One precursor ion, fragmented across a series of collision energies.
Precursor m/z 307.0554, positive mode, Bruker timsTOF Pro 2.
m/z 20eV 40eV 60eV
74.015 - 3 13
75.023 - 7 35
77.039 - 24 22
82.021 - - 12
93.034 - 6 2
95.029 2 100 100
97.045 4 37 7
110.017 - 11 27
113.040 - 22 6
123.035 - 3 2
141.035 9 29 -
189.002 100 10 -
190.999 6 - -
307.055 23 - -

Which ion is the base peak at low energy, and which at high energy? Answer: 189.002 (C7H6FO3S+) and 95.029 (C6H4F+), respectively.
{"adduct": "[M+H]+", "formula": "C14H11FN2O3S", "smiles": "c1nc2ccccc2n1S(=O)(=O)c1ccc(F)cc1OC"}
